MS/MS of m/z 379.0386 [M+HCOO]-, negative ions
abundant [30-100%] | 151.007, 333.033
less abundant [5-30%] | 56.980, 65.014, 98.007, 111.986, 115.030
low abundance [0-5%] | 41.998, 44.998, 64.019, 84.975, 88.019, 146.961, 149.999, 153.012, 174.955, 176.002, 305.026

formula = C13H11ClN6OS
fragments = 333.033 C13H10ClN6OS-, 98.007 C4H4NS-
neutral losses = CH2O2 (formic acid from the adduct) to 333.033
rdbe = 11
smiles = N(Cc1cnc(C)s1)C(=O)c1ccc(-n2cnnn2)cc1Cl
instrument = Orbitrap ID-X, MSn scans merged into one pseudo-MS2
collision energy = merged NCE 15/20/40/60
